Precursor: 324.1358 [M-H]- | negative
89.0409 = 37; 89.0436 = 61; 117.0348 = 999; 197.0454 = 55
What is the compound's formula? C18H19N3O3. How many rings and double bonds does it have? 11. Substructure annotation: amide; benzene ring; furan; pyrazole. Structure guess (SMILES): Cn1cc(C2OCCCC2NC(=O)c2coc3ccccc23)cn1. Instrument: Bruker timsTOF Pro 2. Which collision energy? 60 eV. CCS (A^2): 180.5.
